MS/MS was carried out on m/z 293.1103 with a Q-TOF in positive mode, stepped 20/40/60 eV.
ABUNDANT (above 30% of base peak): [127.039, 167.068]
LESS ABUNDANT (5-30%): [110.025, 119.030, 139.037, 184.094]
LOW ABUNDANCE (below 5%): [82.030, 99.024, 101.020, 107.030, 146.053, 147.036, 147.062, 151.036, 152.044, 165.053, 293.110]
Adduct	[M+H]+
Precursor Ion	C15H15F2N2O2+
Formula	C15H14F2N2O2
Smiles	O=C(Cc1ccon1)NCC1(c2ccc(F)cc2F)CC1
Name	N-{[1-(2,4-difluorophenyl)cyclopropyl]methyl}-2-(1,2-oxazol-3-yl)acetamide
